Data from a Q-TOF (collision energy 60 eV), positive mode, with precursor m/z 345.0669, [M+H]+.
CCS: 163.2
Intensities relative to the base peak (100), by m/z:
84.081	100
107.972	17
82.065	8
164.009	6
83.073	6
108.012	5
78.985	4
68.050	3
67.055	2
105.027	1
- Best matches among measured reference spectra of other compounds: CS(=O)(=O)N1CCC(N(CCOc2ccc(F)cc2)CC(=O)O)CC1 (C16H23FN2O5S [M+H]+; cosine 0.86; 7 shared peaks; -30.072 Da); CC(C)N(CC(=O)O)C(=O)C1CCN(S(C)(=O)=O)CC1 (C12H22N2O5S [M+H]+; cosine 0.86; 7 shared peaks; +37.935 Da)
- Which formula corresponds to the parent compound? C10H15F3N4O2S2
- Which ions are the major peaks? 108.012 C2H6NO2S+; 84.081 C5H10N+; 83.073 C5H9N+; 82.065 C5H8N+; 78.985 CH3O2S+
- Characteristic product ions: 84.081 = tetrahydropyridinium (piperidine type)
- Structural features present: sulfonamide; piperidine; trifluoromethyl
- Elucidated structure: C1CN(S(C)(=O)=O)CCC1N(C)c1nc(C(F)(F)F)ns1
